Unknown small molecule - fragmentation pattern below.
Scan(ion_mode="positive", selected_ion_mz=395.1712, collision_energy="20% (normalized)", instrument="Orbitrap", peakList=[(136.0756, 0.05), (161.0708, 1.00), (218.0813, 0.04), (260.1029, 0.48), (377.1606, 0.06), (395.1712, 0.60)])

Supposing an [M+H]+ ion, M works out to 395.1712 - 1.0073 = 394.1639 Da.
Filtering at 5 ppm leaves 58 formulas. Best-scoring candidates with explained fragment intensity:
C21H22N4O4 -0.5 ppm, 100%
C11H20F2N10O4 +0.6 ppm, 100%
C16H23ClN8O2 +1.7 ppm, 100%
C15H23N8O3P +2.2 ppm, 100%
Rather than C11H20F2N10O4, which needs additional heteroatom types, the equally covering C21H22N4O4 is selected (-0.5 ppm, RDBE 13).
Identify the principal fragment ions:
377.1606 C21H21N4O3+, loss of water (H2O)
260.1029 C13H14N3O3+, loss of C8H9NO
218.0813 C12H12NO3+, loss of C9H11N3O
161.0708 C9H9N2O+, loss of C12H14N2O3
136.0756 C8H10NO+, loss of C13H13N3O3
Substructures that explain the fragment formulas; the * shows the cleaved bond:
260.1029 *C(=O)CC(*)C(=O)NCc1cc(-c2ccco2)n(C)n1
218.0813 *C(=O)C1CC(=O)N(c2cccc(OC)c2)C1
161.0708 *Cc1cc(-c2ccco2)n(C)n1
136.0756 *CN(*)c1cccc(OC)c1
With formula C21H22N4O4, the structure that explains the spectrum is o1cccc1-c1cc(CNC(=O)C2CC(=O)N(c3cccc(OC)c3)C2)nn1C.
